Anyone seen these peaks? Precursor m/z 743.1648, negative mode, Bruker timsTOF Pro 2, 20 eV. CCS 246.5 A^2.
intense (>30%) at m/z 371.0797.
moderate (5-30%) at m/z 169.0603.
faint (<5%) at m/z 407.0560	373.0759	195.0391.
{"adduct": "[2M-H]-", "formula": "C15H15F3N4O2S"}
